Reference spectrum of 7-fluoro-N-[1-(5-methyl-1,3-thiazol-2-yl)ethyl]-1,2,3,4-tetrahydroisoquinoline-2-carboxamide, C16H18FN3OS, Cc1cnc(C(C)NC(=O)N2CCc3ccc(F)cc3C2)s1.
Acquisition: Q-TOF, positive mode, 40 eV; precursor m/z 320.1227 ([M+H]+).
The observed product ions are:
Intense (>30%) at m/z 126.038.
Moderate (5-30%) at m/z 73.011	152.087	160.056	178.067.
Faint (<5%) at m/z 123.061	135.061.
Ion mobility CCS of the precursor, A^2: 176.6
